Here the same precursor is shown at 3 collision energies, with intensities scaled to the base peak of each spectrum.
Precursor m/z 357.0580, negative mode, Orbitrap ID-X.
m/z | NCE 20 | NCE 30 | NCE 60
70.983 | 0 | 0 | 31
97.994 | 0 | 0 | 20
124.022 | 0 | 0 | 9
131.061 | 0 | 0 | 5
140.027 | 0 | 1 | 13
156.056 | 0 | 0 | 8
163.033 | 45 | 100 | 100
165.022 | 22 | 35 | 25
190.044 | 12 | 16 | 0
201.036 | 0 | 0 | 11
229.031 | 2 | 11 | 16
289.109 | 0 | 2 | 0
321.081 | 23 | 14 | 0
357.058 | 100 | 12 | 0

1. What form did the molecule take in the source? [M-H]-
2. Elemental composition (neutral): C17H15ClN4OS
3. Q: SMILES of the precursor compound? Cc1ccnc(Nc2ncc(C(=O)Nc3c(C)cccc3Cl)s2)c1
